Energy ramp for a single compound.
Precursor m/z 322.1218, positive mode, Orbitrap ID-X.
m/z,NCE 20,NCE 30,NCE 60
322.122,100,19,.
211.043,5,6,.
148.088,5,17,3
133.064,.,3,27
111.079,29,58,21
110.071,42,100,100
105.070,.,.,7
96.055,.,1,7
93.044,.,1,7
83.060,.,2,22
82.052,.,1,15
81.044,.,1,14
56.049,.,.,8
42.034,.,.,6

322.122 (C15H20N3O3S+) rules the low-energy spectrum, and 110.071 (C5H8N3+) rules the high-energy one.
1. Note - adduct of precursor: [M+H]+
2. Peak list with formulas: 148.088 C10H12O+; 133.064 C9H9O+; 111.079 C5H9N3+; 110.071 C5H8N3+; 83.060 C4H7N2+; 82.052 C4H6N2+; 81.044 C4H5N2+
3. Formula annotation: C15H19N3O3S
4. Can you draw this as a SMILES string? Cn1ccc(N(C)S(=O)(=O)c2ccc3c(c2)CC(C)(C)O3)n1
